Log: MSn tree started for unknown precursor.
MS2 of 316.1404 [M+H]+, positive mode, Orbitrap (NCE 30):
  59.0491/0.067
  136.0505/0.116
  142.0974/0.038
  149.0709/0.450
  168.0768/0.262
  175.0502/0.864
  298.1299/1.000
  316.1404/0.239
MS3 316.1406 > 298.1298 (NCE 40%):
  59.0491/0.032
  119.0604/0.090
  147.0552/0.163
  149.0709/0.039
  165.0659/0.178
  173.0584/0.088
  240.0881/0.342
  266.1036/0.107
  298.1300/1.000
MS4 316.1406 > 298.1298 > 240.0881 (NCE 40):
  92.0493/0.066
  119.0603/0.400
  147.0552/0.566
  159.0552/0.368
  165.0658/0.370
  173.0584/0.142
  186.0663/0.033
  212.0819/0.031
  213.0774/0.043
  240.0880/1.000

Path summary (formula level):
C15H18N5O3+ -(H2O)-> C15H16N5O2+ -(C3H6O)-> C12H10N5O+
FORMULA: C15H17N5O3
SMILES: COCCn1ccc(NC(=O)c2ccc3c(c2)[nH]c(=O)n3C)n1
NAME: N-[1-(2-methoxyethyl)-1H-pyrazol-3-yl]-1-methyl-2-oxo-2,3-dihydro-1H-1,3-benzodiazole-5-carboxamide
